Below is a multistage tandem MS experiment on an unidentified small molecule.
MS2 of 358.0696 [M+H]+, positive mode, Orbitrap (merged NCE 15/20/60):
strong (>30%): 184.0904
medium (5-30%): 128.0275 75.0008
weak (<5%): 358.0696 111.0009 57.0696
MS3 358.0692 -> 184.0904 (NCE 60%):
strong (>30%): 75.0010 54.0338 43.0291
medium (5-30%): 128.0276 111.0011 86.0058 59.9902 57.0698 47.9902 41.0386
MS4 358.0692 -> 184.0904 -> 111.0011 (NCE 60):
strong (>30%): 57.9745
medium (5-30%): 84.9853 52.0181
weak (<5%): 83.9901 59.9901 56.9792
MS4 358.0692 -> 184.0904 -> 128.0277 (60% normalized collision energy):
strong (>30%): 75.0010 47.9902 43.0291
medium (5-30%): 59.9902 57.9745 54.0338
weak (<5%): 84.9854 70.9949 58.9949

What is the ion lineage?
C13H21BrN5S+ -(C5H7BrN2)-> C8H14N3S+ -(C4H11N)-> C4H3N2S+
C13H21BrN5S+ -(C5H7BrN2)-> C8H14N3S+ -(C4H8)-> C4H6N3S+
- Predicted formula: C13H20BrN5S
- Putative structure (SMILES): CCCCNc1nnc(CCn2nc(C)c(Br)c2C)s1
